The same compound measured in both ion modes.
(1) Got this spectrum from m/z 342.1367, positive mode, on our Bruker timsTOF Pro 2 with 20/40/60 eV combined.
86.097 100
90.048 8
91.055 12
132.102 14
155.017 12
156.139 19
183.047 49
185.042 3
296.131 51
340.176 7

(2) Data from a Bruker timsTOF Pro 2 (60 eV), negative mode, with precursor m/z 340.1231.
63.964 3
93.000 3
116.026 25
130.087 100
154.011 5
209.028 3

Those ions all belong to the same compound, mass 341.1294 from 342.1367 as [M+H]+, 341.1304 from 340.1231 as [M-H]-.
Q: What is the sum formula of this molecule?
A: C16H23NO5S
Q: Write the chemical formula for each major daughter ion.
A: from the [M-H]- precursor, 154.011 C7H6O2S-, 130.087 C6H12NO2-, 116.026 C8H4O-
Q: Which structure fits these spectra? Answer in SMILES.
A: CCS(=O)(=O)c1cccc(CC(=O)NC(CC(C)C)C(=O)O)c1
